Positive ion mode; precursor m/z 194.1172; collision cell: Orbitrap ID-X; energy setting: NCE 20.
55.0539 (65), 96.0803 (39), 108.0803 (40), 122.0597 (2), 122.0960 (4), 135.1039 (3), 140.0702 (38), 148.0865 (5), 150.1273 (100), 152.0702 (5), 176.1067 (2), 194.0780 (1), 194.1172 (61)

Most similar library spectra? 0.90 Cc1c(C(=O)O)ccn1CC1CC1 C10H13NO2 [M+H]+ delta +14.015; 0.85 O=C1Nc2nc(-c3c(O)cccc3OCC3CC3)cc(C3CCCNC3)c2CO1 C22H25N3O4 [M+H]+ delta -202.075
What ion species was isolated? [M+H]+
Possible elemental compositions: C11H15NO2 (-1.8 ppm), C6H16ClN5 (+2.6 ppm)
Assigned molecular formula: C11H15NO2
Precursor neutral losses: CO2 (carbon dioxide) to 150.1273
Unsaturation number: 5
Which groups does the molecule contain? carboxylic acid
Canonical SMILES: Cc1cc(C(=O)O)c(C)n1CC1CC1
